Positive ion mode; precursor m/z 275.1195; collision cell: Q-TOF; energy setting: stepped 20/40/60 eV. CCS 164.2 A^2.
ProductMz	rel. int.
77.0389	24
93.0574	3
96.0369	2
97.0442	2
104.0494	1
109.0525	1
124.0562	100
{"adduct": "[M+H]+", "neutral_mass": "274.1118", "formula": "C15H15FN2O2", "fragments": "124.0562 C7H7FN+; 77.0389 C6H5+", "diagnostic_ions": "77.0389 = phenyl", "smiles": "COc1ccc(NC(=O)CNc2ccccc2F)cc1", "name": "2-[(2-fluorophenyl)amino]-N-(4-methoxyphenyl)acetamide"}
